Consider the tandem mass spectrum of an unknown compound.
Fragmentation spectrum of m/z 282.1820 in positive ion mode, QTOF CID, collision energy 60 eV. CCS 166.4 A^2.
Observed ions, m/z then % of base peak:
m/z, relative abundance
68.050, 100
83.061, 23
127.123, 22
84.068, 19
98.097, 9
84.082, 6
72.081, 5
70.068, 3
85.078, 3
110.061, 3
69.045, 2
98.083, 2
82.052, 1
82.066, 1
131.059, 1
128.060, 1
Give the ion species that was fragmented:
[M+H]+
Ion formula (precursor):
C14H24N3O3+
Determine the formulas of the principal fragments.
127.123 C7H15N2+; 98.097 C6H12N+; 84.068 C4H8N2+; 83.061 C4H7N2+; 68.050 C4H6N+
Annotate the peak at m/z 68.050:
C4H6N+
How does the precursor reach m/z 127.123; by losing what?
C7H9NO3
Formula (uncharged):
C14H23N3O3
Structure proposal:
N1(Cc2c(C)noc2C)CCN(C(CC)C(=O)O)CC1
Substance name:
2-{4-[(3,5-dimethyl-1,2-oxazol-4-yl)methyl]piperazin-1-yl}butanoic acid
